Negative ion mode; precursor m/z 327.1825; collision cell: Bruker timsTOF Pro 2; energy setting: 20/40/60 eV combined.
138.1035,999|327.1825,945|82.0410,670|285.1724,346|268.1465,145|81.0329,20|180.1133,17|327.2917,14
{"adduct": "[M-H]-", "formula": "C18H24N4O2", "smiles": "CC(=O)NC(CC(=O)Nc1ccnn1CC(C)C)c1ccccc1"}
